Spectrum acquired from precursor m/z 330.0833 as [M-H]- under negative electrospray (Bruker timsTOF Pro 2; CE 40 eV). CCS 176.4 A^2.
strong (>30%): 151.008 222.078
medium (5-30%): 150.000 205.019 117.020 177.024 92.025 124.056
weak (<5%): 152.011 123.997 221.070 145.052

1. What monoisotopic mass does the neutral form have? 331.0903
2. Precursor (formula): C15H13FN5OS-
3. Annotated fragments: 205.019 C8H5N4OS-, 151.008 C5H3N4S-, 117.020 C5HN4-
4. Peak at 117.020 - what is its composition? C5HN4-
5. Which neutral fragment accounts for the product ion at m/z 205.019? C7H8FN
6. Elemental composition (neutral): C15H14FN5OS
7. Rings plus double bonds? 11
8. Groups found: amide, thioether, benzene ring, imidazole, pyrimidine, aryl fluoride
9. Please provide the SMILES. Cc1ccc(NC(=O)C(C)Sc2ncnc3[nH]cnc23)c(F)c1
10. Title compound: N-(2-fluoro-4-methylphenyl)-2-(9H-purin-6-ylsulfanyl)propanamide
